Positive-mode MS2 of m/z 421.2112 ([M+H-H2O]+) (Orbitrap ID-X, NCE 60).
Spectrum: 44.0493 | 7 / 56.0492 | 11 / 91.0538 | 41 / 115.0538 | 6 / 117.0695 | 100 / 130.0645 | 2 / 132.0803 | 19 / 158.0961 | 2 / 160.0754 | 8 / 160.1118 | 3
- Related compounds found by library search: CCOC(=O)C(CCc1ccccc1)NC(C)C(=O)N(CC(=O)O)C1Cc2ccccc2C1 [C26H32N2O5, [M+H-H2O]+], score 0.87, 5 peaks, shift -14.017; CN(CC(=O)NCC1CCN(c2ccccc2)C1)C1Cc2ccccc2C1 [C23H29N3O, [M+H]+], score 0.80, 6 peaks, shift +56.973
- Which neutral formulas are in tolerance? C19H39N2O3PS2 (+1.2 ppm), C17H31F5N2O5 (-1.9 ppm), C25H30N2O5 (-2.2 ppm), C21H40ClO3PS (+4.7 ppm); 69 CHNOPSFCl formulas within 5 ppm
- Proposed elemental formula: C25H30N2O5
- Key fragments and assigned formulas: 160.1118 C11H14N+, 160.0754 C10H10NO+, 132.0803 C9H10N+, 117.0695 C9H9+, 115.0538 C9H7+, 91.0538 C7H7+, 56.0492 C3H6N+, 44.0493 C2H6N+
- Loss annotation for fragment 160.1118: C14H15NO4
- Can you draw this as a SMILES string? CCOC(=O)C(CCc1ccccc1)NC(C)C(=O)N1Cc2ccccc2CC1C(=O)O
- Compound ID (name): quinapril
